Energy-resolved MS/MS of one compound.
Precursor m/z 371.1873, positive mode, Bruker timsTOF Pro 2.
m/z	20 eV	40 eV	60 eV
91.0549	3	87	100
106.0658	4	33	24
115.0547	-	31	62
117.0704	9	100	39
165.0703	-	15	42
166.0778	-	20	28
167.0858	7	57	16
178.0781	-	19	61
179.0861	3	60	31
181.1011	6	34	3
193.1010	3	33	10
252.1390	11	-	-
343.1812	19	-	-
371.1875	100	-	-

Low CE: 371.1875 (C23H23N4O+) most intense. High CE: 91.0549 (C7H7+) most intense.
What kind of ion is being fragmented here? [M+H]+
Can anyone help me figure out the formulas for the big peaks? 252.1390 C17H18NO+, 193.1010 C15H13+, 181.1011 C14H13+, 179.0861 C14H11+, 167.0858 C13H11+, 166.0778 C13H10+, 165.0703 C13H9+, 117.0704 C9H9+
Elemental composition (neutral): C23H22N4O
Structure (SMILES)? c1cccc2c1nnn2CC(=O)NCCC(c1ccccc1)c1ccccc1
